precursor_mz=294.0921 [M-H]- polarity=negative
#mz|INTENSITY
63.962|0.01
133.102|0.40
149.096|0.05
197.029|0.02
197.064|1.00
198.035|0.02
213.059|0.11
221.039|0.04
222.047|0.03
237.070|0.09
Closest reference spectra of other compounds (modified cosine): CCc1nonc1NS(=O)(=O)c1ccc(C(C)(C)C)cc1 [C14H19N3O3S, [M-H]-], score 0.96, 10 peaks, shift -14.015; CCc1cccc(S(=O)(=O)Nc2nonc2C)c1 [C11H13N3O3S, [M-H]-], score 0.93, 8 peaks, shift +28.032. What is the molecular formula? C13H17N3O3S. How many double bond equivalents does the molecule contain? 7. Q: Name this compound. 4-tert-butyl-N-(4-methyl-1,2,5-oxadiazol-3-yl)benzene-1-sulfonamide. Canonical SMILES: Cc1nonc1NS(=O)(=O)c1ccc(C(C)(C)C)cc1. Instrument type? Bruker timsTOF Pro 2. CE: 40 eV. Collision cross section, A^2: 172.5.
